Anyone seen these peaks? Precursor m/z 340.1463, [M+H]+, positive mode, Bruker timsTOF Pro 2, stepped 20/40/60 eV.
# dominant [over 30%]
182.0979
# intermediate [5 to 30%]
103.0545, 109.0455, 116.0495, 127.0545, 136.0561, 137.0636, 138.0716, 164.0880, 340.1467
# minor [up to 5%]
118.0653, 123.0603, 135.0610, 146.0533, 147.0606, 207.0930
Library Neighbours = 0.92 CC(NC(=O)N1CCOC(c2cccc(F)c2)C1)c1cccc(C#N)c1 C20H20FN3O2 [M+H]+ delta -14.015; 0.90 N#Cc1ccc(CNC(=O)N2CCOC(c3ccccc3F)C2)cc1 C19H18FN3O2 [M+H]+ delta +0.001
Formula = C19H18FN3O2
Rdbe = 12
Smiles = N#Cc1cccc(CNC(=O)N2CCOC(c3cccc(F)c3)C2)c1
Name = N-[(3-cyanophenyl)methyl]-2-(3-fluorophenyl)morpholine-4-carboxamide
